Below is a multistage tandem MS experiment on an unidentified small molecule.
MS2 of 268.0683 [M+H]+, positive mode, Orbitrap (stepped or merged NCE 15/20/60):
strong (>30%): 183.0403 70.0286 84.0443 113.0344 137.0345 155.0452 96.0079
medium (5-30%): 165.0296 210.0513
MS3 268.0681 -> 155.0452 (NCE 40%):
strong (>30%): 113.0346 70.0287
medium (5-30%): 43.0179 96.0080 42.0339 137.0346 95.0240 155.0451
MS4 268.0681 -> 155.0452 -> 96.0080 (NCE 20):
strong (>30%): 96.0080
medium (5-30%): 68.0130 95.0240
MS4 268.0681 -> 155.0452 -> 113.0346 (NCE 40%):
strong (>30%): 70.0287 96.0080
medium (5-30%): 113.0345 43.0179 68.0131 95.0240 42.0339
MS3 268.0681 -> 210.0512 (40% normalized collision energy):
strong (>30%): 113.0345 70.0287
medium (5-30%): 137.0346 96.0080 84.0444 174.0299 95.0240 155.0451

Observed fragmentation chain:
C9H10N5O5+ -(C3H3N3O2)-> C6H7N2O3+ -(C2H5NO)-> C4H2NO2+
C9H10N5O5+ -(C3H3N3O2)-> C6H7N2O3+ -(C2H2O)-> C4H5N2O2+
C9H10N5O5+ -(CH2N2O)-> C8H8N3O4+
{"formula": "C9H9N5O5", "smiles": "[N-]=[N+]=NC1(CO)OC2C(Oc3nc(=O)ccn32)C1O"}
